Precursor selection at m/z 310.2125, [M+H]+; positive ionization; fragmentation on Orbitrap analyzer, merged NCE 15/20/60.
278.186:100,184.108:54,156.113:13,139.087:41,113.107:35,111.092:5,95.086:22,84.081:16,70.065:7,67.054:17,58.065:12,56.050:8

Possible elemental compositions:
C16H27N3O3 (-0.1 ppm), C9H27N9OS (-2.3 ppm), C11H28ClN7O (+2.7 ppm), C10H28N7O2P (+3.3 ppm); 7 CHNOPSFCl formulas within 5 ppm
Which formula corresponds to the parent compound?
C16H27N3O3
Substructures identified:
lactam; methoxy; urea; piperazine
Structure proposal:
COC1(CNC(=O)N2CCN(C3CC3)C(=O)C2)CCCCC1
